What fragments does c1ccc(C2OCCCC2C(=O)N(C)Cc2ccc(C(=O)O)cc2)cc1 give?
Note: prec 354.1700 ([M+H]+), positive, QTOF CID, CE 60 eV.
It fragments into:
**above 30% of base peak** 107.0497 [C7H7O+], 135.0447 [C8H7O2+]
**5-30%** 77.0394 [C6H5+], 91.0547 [C7H7+], 117.0704 [C9H9+]
**below 5%** 79.0552 [C6H7+], 115.0549 [C9H7+]
